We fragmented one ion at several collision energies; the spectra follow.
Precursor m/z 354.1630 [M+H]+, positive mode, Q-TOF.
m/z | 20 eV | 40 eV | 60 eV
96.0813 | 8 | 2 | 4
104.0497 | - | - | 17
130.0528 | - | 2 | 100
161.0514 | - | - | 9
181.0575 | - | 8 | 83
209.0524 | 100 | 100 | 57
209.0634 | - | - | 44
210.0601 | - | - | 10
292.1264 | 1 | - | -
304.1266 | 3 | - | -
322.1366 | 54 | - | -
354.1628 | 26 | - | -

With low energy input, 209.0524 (C10H7F2N2O+) is the prominent product ion; with high energy input, 130.0528 (C8H6N2+) is.
- Deduce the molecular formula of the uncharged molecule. C17H21F2N3O3
- SMILES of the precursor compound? COC1(CO)CCCN(C(=O)c2ccc3c(c2)nc(C(F)F)n3C)C1
